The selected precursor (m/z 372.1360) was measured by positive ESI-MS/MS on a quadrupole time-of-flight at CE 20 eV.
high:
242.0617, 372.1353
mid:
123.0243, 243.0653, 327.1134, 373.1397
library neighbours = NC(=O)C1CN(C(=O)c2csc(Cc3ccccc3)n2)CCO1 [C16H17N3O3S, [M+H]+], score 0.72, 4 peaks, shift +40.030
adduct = [M+H]+
formula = C19H18FN3O4
precursor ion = C19H19FN3O4+
fragments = 327.1134 C18H16FN2O3+, 242.0617 C14H9FNO2+, 123.0243 C7H4FO+
rdbe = 12
groups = amide, benzene ring, morpholine, aryl fluoride
smiles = NC(=O)C1CN(C(=O)c2cccc(NC(=O)c3ccc(F)cc3)c2)CCO1
